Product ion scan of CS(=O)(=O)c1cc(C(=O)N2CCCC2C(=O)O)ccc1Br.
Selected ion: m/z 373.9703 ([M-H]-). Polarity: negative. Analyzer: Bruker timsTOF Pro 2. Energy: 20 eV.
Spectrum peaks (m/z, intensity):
peak_list:
  - mz: 78.9196
    intensity: 243
  - mz: 186.0921
    intensity: 120
  - mz: 217.0205
    intensity: 36
  - mz: 222.0241
    intensity: 30
  - mz: 235.0308
    intensity: 152
  - mz: 250.0543
    intensity: 556
  - mz: 329.9827
    intensity: 35
  - mz: 373.9701
    intensity: 1000
